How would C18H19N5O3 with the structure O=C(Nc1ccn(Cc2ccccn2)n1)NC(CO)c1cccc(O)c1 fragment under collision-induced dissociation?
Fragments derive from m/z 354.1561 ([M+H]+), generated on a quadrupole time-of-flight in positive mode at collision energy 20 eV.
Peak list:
218.1045 [100] = C10H12N5O+ | 201.0778 [29] = C10H9N4O+ | 354.1560 [26] = C18H20N5O3+ | 175.0984 [11] = C9H11N4+ | 137.0600 [7] = C8H9O2+
